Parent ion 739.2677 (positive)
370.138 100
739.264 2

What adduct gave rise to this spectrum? [2M+H]+. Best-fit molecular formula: C17H18F3N3O3. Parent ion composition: C34H37F6N6O6+. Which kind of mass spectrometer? Bruker timsTOF Pro 2. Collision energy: 20 eV. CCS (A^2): 250.2.
